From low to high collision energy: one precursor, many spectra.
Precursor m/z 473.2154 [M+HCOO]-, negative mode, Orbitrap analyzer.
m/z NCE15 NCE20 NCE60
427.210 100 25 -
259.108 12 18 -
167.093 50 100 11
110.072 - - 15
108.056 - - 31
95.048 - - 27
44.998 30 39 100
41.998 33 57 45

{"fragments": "427.210 C21H27N6O4-, 259.108 C14H15N2O3-, 110.072 C5H8N3-, 108.056 C5H6N3-, 95.048 C4H5N3-, 41.998 CNO-", "formula": "C21H28N6O4", "smiles": "CNC(=O)Cn1nc(NC(=O)NC(C)c2ccc(OCC(=O)NC3CC3)cc2)cc1C"}
